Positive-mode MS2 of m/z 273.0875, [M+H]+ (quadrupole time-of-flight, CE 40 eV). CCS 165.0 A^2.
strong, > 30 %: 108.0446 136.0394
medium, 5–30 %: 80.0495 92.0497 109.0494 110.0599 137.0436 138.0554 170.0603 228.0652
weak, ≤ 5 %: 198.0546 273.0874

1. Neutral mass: 272.0797
2. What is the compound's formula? C14H12N2O4
3. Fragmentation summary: 136.0394 C7H6NO2+; 108.0446 C6H6NO+; 80.0495 C5H6N+
4. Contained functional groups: amide; benzene ring; pyridine
5. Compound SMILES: Cc1cc(=O)[nH]cc1C(=O)Nc1ccc2c(c1)OCO2
